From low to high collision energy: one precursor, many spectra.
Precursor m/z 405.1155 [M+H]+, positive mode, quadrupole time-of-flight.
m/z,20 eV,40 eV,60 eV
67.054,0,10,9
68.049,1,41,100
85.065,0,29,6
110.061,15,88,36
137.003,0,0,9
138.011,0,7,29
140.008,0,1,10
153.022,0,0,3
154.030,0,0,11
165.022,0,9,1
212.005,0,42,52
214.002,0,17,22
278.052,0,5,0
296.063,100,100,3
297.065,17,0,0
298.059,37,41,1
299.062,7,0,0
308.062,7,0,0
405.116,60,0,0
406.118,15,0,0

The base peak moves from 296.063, C13H15ClN3OS+, at the lowest energy to 68.049, C4H6N+, at the highest.
FRAGMENTS	296.063 C13H15ClN3OS+; 212.005 C8H7ClN3S+; 110.061 C6H8NO+; 85.065 C5H9O+; 68.049 C4H6N+; 67.054 C5H7+
FORMULA	C19H21ClN4O2S
SMILES	Cc1noc(C)c1CSc1nnc(-c2ccc(Cl)cc2)n1CC1CCCO1
